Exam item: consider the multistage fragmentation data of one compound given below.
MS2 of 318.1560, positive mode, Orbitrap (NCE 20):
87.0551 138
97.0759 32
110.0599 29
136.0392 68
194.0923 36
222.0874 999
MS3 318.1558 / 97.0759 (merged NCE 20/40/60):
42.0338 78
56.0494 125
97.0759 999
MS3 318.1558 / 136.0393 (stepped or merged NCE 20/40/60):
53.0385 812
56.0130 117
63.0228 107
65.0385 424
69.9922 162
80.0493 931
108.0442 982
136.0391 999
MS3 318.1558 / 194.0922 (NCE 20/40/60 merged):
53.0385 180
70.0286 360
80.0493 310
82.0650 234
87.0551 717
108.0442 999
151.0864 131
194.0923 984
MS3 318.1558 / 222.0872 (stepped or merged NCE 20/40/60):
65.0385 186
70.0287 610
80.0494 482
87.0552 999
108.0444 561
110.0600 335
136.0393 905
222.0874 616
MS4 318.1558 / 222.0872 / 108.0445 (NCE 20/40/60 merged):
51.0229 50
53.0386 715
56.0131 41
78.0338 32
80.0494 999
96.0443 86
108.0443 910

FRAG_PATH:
C15H20N5O3+, minus C10H11N3O3 gives C5H9N2+
C15H20N5O3+, minus C8H14N4O gives C7H6NO2+
C15H20N5O3+, minus C6H8N2O gives C9H12N3O2+
C15H20N5O3+, minus C5H8N2 gives C10H12N3O3+, minus C4H6N2O2 gives C6H6NO+
{"adduct": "[M+H]+", "formula": "C15H19N5O3", "smiles": "Cc1cc(C)n(C(CNC(=O)N2CCNC2=O)c2ccco2)n1"}
